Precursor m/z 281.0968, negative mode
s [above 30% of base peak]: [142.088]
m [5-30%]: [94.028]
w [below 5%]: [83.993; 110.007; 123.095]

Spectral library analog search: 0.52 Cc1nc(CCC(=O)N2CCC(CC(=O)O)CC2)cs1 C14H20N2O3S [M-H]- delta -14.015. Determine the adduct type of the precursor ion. [M-H]-. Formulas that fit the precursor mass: C11H12F2N6O (0.0 ppm), C13H18N2O3S (+0.9 ppm), C10H16F6O2 (-4.9 ppm), C11H23O4PS (-4.9 ppm), C14H19O4P (+7.0 ppm); 32 CHNOPSFCl formulas within 10 ppm. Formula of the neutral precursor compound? C13H18N2O3S. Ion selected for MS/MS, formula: C13H17N2O3S-. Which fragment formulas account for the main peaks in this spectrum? 142.088 C7H12NO2-, 94.028 C5H4NO-, 83.993 C3H2NS-. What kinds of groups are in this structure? carboxylic acid; amide; thiazole. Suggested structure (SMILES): O=C(CCc1nccs1)NC1(C(=O)O)CCCCC1. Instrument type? Bruker timsTOF Pro 2. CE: 60 eV. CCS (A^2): 171.0.
